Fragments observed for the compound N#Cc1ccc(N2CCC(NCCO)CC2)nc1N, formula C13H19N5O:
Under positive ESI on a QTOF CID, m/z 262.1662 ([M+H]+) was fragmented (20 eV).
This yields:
strong (>30%): 147.067 201.114
medium (5-30%): 262.167
weak (<5%): 173.083
Collision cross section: 162.5
